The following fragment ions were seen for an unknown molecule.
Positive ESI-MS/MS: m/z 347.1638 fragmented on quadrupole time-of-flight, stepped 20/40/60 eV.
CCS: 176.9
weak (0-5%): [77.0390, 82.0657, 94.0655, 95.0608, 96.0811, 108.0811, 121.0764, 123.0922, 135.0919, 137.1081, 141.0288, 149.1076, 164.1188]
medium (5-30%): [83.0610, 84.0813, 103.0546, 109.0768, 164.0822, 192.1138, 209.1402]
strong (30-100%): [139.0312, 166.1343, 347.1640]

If [M+H]+ is correct, the neutral compound is 347.1638 - 1.0073 = 346.1565 Da.
formula_candidates=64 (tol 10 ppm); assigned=C18H23ClN4O; error=+1.4 ppm; rdbe=9
Main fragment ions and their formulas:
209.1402 C10H17N4O+, loss of C8H7Cl
192.1138 C10H14N3O+, loss of C8H10ClN
166.1343 C9H16N3+, loss of C9H8ClNO
164.0822 C8H10N3O+, loss of C10H14ClN
139.0312 C8H8Cl+, loss of C10H16N4O
109.0768 C6H9N2+, loss of C12H15ClN2O
103.0546 C8H7+, loss of C10H17ClN4O
84.0813 C5H10N+, loss of C13H14ClN3O; tetrahydropyridinium (piperidine type)
83.0610 C4H7N2+, loss of C14H17ClN2O
Annotated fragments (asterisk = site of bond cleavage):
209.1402 *NC(=O)N1CCC(c2cncn2C)CC1
192.1138 *C(=O)N1CCC(c2cncn2C)CC1
166.1343 *N1CCC(c2cncn2C)CC1
139.0312 *C(C)c1ccc(Cl)cc1
It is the C18H23ClN4O compound drawn as CC(NC(=O)N1CCC(c2cncn2C)CC1)c1ccc(Cl)cc1.
